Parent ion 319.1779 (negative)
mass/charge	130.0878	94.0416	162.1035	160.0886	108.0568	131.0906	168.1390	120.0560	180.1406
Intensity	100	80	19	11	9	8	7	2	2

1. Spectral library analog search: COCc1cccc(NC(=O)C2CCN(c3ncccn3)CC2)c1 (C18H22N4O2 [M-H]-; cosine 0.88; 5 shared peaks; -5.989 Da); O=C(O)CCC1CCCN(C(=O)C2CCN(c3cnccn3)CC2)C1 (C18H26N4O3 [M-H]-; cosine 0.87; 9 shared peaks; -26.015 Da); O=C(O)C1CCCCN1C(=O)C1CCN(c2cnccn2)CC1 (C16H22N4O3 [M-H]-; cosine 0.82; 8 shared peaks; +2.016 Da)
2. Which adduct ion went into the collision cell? [M-H]-
3. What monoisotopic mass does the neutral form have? 320.1848
4. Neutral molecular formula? C16H24N4O3
5. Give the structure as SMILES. CC(C)CC(NC(=O)C1CCN(c2cnccn2)CC1)C(=O)O
6. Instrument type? Bruker timsTOF Pro 2
7. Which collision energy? 40 eV
8. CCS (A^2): 187.5
